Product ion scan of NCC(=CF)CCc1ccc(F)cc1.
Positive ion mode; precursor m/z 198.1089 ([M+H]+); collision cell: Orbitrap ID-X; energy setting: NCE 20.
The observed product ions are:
(135.0604, 8%)  (146.0527, 9%) [C10H7F+]  (161.0762, 100%) [C11H10F+]  (181.0827, 27%) [C11H11F2+]
